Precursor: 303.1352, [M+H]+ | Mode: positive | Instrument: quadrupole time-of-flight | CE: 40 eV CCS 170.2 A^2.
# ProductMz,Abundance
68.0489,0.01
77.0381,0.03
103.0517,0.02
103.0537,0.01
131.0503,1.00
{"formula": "C16H18N2O4", "fragments": "131.0503 C9H7O+", "diagnostic_ions": "77.0381 = phenyl", "smiles": "CN(Cc1cc2ccccc2o1)C(=O)C1CCC(C(=O)O)N1"}
